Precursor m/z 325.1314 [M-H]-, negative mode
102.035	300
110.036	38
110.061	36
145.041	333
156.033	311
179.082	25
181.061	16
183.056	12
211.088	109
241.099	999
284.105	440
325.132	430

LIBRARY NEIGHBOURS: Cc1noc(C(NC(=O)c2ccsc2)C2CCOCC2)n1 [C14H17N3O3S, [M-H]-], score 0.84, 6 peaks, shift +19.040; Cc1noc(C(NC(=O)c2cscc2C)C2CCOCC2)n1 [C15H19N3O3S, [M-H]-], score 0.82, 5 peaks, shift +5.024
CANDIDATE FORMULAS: C10H18N10OS (+0.3 ppm), C16H26Cl2F2 (+2.2 ppm), C17H18N4O3 (+2.4 ppm), C15H28Cl2O3 (-8.8 ppm), C11H23ClN4O5 (+9.1 ppm); 46 CHNOPSFCl formulas within 10 ppm
FORMULA: C17H18N4O3
NEUTRAL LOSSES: C2H3N (acetonitrile) to 284.105
SMILES: Cc1noc(C(NC(=O)c2cccc(C#N)c2)C2CCOCC2)n1
INSTRUMENT: Bruker timsTOF Pro 2
COLLISION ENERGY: stepped 20/40/60 eV
CCS: 183.9
